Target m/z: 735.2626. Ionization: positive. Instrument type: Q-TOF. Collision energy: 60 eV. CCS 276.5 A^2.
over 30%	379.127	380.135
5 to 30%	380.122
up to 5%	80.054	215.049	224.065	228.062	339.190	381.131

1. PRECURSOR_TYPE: [2M+Na]+
2. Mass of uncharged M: 356.1372
3. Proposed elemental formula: C19H20N2O5
4. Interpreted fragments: 379.127 C19H20N2NaO5+
5. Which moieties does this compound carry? carboxylic acid; amide; benzene ring; piperidine; furan
6. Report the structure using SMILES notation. Cc1ccc(C(=O)Nc2ccc(C(=O)N3CCC(C(=O)O)CC3)cc2)o1
